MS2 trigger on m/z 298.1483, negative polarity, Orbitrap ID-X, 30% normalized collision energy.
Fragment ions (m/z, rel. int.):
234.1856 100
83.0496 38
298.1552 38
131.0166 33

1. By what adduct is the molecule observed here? [M-H]-
2. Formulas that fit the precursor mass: C15H25NO3S (+0.2 ppm), C8H25N7OS2 (-2.1 ppm), C10H26ClN5OS (+3.1 ppm); 11 CHNOPSFCl formulas within 5 ppm
3. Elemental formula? C15H25NO3S
4. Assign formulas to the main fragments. 234.1856 C15H24NO-, 131.0166 C5H7O2S-, 83.0496 C5H7O-
5. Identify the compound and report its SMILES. CCC(NC(=O)CC1C=CS(=O)(=O)C1)C1CCCCC1
